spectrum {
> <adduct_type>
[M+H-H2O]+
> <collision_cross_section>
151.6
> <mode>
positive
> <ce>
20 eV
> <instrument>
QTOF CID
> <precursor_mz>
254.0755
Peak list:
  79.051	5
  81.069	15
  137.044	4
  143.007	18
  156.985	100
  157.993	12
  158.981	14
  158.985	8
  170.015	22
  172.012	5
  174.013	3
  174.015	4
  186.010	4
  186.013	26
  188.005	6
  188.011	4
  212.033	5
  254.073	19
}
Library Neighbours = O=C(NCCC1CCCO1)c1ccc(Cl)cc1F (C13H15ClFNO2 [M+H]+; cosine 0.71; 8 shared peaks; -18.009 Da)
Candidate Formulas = C13H15ClFNO2 (+4.6 ppm), C16H11F2NO (-7.7 ppm), C16H14ClNO (+8.8 ppm); 27 CHNOPSFCl formulas within 10 ppm
Formula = C13H15ClFNO2
Fragments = 188.005 C11H5ClO+; 186.013 C8H6ClFNO+; 157.993 C7H4ClFO+; 156.985 C7H3ClFO+; 81.069 C6H9+
Groups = amide; benzene ring; aryl fluoride; aryl chloride
Smiles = O=C(NCCC1CCCO1)c1cc(Cl)ccc1F
